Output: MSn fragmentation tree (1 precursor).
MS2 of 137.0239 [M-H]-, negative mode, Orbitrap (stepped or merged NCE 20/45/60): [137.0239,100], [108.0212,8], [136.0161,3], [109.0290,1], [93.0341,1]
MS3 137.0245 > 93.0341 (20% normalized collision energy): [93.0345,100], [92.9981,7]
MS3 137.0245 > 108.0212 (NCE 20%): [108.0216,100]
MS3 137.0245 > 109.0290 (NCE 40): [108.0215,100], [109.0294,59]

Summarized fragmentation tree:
C7H5O3- -(CO2)-> C6H5O-
C7H5O3- -(CHO)-> C6H4O2-
C7H5O3- -(CO)-> C6H5O2-
{"formula": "C7H6O3", "class": "Organic oxygen compounds > Organooxygen compounds > Carbonyl compounds", "name": "3,4-Dihydroxybenzaldehyde", "smiles": "O=Cc1ccc(O)c(O)c1", "reported_from": "Salvia miltiorrhiza, Phellinus linteus, Actaea racemosa, among others"}
